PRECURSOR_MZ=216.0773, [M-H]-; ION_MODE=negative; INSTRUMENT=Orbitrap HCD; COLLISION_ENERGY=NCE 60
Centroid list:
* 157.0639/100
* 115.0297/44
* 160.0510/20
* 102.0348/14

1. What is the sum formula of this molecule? C11H11N3O2
2. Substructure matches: carboxylic acid; benzene ring
3. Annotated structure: Cc1nnc(-c2ccc(C(=O)O)cc2)n1C
